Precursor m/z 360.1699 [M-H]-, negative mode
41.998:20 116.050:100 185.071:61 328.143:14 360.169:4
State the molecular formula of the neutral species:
C22H23N3O2
Main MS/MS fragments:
328.143 C21H18N3O-; 185.071 C11H9N2O-; 116.050 C8H6N-; 41.998 CNO-
Sum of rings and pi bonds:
13
What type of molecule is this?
Indoles and derivatives / Indolecarboxylic acids and derivatives
SMILES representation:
COCCn1c(C(=O)NCCc2c[nH]c3ccccc23)cc2ccccc21
Instrument:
Orbitrap ID-X, MSn scans merged into one pseudo-MS2
CE:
NCE 20/30/40/60 merged
